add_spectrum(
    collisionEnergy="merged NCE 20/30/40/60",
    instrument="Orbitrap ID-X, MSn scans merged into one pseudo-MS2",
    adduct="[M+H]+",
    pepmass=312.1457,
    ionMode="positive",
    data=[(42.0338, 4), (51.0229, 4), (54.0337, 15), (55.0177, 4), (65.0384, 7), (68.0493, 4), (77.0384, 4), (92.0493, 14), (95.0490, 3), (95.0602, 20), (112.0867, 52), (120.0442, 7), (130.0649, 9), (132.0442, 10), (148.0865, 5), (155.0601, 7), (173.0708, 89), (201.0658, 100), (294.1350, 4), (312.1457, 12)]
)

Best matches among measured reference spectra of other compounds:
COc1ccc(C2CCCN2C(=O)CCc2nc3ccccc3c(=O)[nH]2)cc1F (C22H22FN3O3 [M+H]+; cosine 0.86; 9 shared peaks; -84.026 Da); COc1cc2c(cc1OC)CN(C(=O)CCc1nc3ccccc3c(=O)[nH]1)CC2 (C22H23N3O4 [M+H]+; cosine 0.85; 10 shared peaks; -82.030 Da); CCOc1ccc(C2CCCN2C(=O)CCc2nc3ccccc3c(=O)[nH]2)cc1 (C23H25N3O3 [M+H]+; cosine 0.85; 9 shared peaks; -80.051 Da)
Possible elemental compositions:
C8H19ClFN9O (-0.3 ppm), C16H17N5O2 (+0.6 ppm), C13H21ClF3N3 (+2.6 ppm); 14 CHNOPSFCl formulas within 5 ppm
Which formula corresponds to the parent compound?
C16H17N5O2
Assigned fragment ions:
201.0658 C11H9N2O2+, 173.0708 C10H9N2O+, 112.0867 C5H10N3+
Substructures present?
amide; benzene ring; pyrazole; pyrimidine
Top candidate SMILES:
Cc1n[nH]c(C)c1NC(=O)CCc1nc(=O)c2ccccc2[nH]1
